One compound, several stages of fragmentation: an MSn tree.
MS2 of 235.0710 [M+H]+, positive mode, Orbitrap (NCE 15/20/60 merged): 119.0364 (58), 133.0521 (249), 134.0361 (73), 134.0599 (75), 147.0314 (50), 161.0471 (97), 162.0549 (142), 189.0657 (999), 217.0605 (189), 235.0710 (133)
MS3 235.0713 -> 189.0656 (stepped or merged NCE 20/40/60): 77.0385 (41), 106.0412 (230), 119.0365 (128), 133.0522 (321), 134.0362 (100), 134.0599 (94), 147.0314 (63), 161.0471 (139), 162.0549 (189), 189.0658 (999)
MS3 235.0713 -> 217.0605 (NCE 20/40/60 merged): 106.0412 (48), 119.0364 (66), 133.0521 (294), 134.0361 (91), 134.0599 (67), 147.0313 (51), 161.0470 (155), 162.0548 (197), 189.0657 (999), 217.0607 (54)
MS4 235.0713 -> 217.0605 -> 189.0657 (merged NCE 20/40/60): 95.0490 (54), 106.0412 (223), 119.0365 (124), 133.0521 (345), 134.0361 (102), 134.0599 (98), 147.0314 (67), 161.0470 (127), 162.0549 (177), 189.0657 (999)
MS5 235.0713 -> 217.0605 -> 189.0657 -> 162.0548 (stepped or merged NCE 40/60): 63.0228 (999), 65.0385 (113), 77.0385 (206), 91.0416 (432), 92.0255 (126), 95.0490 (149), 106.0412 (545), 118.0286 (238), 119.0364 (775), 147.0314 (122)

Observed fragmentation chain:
C11H11N2O4+ -(CH2O2)-> C10H9N2O2+
C11H11N2O4+ -(H2O)-> C11H9N2O3+ -(CO)-> C10H9N2O2+ -(CHN)-> C9H8NO2+
State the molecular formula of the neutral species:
C11H10N2O4
Structure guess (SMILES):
COc1ccc2cnn(CC(=O)O)c(=O)c2c1
